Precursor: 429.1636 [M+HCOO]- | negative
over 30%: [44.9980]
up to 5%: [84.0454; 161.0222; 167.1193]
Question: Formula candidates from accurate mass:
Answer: C14H24ClF3N6O (+0.5 ppm), C19H23F3N2O3 (-1.8 ppm), C19H26ClF5 (+2.8 ppm), C18H29N2O3PS (+4.5 ppm); 50 CHNOPSFCl formulas within 5 ppm
Question: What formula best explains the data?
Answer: C19H23F3N2O3
Question: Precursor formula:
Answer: C20H24F3N2O5-
Question: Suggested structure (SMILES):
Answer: CC(Oc1ccccc1C(F)(F)F)C(=O)N1CCC(NC(=O)C2CC2)CC1
Question: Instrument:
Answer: Orbitrap ID-X
Question: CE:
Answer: NCE 60%
